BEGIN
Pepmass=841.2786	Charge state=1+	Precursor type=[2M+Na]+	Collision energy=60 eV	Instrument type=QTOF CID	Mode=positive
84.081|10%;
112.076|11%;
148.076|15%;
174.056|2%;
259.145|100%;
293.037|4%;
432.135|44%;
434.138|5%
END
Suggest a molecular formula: C22H23N3O3S. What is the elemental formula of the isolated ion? C44H46N6NaO6S2+. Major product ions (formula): 432.135 C22H23N3NaO3S+, 148.076 C9H10NO+, 112.076 C6H10NO+. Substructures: amide; aniline nitrogen; benzene ring; piperidine; thiophene. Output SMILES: O=C(C1CN(Cc2cc(-c3cccs3)on2)c2ccccc2O1)N1CCCCC1.
